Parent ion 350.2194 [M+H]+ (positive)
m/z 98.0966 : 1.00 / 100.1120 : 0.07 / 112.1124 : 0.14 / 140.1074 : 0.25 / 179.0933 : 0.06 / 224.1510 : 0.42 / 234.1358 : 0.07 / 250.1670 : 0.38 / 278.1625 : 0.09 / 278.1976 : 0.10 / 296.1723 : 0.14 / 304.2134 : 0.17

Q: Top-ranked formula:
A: C17H27N5O3
Q: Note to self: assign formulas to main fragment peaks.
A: 304.2134 C16H26N5O+; 250.1670 C12H20N5O+; 224.1510 C10H18N5O+; 140.1074 C8H14NO+; 98.0966 C6H12N+
Q: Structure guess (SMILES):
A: CC(OCC1CC1)C(=O)Nc1ncn(CC(=O)N2CCCCCC2)n1
Q: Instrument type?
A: Bruker timsTOF Pro 2
Q: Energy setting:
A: 40 eV
Q: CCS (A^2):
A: 194.1
